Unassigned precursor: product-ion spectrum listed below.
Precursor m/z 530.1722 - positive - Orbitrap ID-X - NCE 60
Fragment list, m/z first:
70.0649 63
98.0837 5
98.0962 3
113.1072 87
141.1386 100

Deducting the [M+H]+ adduct from the precursor gives 530.1722 - 1.0073 = 529.1649 Da.
229 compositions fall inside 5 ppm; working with C26H29Cl2N5O3 (+0.3 ppm; RDBE 14).
Major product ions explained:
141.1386 C8H17N2+, loss of C18H13Cl2N3O3
113.1072 C6H13N2+, loss of C20H17Cl2N3O3
98.0837 C5H10N2+, loss of C21H20Cl2N3O3
70.0649 C4H8N+, loss of C22H22Cl2N4O3
Substructures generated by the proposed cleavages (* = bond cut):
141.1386 *CCCN1CCN(C)CC1
113.1072 *CN1CCN(C)CC1
98.0837 *N1CCN(C)CC1
Assigned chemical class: Organoheterocyclic compounds > Quinolines and derivatives > Aminoquinolines and derivatives
Identified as Bosutinib (C26H29Cl2N5O3); SMILES: COc1cc(Nc2c(C#N)cnc3cc(OCCCN4CCN(C)CC4)c(OC)cc23)c(Cl)cc1Cl
